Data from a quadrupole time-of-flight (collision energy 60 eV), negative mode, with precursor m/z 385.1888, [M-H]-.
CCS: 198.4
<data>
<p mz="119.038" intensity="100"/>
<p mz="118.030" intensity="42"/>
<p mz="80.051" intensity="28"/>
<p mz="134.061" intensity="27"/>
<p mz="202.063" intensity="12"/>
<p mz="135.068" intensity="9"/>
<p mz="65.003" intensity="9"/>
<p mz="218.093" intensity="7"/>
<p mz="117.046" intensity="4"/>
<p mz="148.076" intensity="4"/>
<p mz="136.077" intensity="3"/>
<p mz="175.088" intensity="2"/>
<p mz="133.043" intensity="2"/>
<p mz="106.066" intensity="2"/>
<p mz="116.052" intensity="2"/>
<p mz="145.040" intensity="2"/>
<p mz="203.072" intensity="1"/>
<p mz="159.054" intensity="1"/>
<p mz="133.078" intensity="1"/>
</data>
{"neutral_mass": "386.1954", "precursor_ion": "C20H25N4O4-", "fragments": "202.063 C10H8N3O2-, 134.061 C8H8NO-, 118.030 C7H4NO-, 80.051 C5H6N-, 65.003 C4HO-", "formula": "C20H26N4O4", "groups": "amide; lactam; pyridine", "smiles": "Cc1noc2nc(C(C)C)cc(C(=O)NC3CCC(=O)NC3C3CCCO3)c12"}
